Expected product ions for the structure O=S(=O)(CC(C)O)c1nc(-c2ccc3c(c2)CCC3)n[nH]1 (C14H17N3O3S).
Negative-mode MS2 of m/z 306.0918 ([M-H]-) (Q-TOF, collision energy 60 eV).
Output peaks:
78.9856	100
184.0879	82
66.0085	45
63.9611	42
262.0670	37
155.0736	29
153.0558	25
127.0535	10
CCS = 176.0
